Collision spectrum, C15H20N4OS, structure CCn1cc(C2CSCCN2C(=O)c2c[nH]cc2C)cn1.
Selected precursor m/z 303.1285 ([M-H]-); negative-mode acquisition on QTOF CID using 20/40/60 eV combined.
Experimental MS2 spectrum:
{"moz": [80.0514, 136.0884, 243.1249, 303.1296], "intensity": [725, 60, 1000, 734], "assignment": ["C5H6N-", "C7H10N3-", "C13H15N4O-", "C15H19N4OS-"]}
CCS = 174.7
